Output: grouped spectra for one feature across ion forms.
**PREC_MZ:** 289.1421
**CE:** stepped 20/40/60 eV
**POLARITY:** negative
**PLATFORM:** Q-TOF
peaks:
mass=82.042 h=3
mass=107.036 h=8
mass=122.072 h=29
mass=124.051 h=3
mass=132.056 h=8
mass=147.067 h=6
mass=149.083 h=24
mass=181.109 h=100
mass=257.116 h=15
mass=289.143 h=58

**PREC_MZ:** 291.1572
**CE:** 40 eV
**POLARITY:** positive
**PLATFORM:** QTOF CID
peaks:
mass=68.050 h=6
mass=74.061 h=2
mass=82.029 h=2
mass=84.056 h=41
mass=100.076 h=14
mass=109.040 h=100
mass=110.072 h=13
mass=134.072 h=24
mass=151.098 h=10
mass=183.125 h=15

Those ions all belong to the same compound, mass 290.1494 from 289.1421 as [M-H]-; 290.1499 from 291.1572 as [M+H]+.
FORMULA	C13H18N6O2
FRAGMENTS	from the [M-H]- precursor, 257.116 C12H13N6O-, 181.109 C8H13N4O-, 149.083 C7H9N4-, 122.072 C6H8N3-, 107.036 C4H3N4-
SMILES	COC1CC(c2nc(C)n[nH]2)N(C(=O)c2cn[nH]c2C)C1
